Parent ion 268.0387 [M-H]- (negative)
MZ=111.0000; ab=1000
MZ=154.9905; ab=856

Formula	C12H12ClNO4
Fragments	111.0000 C6H4Cl-
Groups	carboxylic acid, amide, benzene ring, morpholine, aryl chloride
Smiles	O=C(O)C1COCCN1C(=O)c1cccc(Cl)c1
Name	4-(3-chlorobenzoyl)morpholine-3-carboxylic acid
Instrument	Bruker timsTOF Pro 2
Collision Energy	40 eV
Ccs	160.7
